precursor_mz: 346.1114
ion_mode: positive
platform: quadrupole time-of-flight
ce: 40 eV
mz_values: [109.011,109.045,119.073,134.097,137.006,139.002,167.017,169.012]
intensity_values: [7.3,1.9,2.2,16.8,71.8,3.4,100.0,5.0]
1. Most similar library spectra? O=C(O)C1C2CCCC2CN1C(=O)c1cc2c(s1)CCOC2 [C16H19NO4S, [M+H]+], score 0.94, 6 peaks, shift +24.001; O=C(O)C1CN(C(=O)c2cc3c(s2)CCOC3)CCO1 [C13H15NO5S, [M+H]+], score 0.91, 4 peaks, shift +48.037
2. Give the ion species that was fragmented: [M+H]+
3. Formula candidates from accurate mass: C18H19NO4S (+1.9 ppm), C11H13F6N5O (+4.9 ppm), C19H20FNS2 (+5.8 ppm); 75 CHNOPSFCl formulas within 10 ppm
4. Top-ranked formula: C18H19NO4S
5. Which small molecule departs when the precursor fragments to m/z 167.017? C10H13NO2
6. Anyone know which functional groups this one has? carboxylic acid, amide, benzene ring, thiophene
7. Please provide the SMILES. CN(C(=O)c1cc2c(s1)CCOC2)C(Cc1ccccc1)C(=O)O
